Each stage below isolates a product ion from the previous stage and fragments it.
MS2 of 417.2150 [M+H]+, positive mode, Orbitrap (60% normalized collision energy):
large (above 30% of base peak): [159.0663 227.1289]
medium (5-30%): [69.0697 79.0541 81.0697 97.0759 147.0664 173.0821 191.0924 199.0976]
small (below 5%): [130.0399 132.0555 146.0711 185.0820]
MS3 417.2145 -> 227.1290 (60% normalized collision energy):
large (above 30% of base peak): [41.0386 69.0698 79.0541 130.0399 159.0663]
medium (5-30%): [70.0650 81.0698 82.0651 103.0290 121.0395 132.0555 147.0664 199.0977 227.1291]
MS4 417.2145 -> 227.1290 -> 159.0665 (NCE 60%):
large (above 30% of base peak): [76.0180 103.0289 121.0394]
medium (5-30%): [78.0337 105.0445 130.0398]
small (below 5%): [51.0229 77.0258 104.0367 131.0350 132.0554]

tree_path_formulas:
C22H25N8O+ -(C9H10N4O)-> C13H15N4+ -(C5H8)-> C8H7N4+
1. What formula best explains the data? C22H24N8O
2. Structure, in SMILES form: Cc1cc(C)n(-c2cc(OCC3CCN(c4ncnc5cnccc45)CC3)ncn2)n1
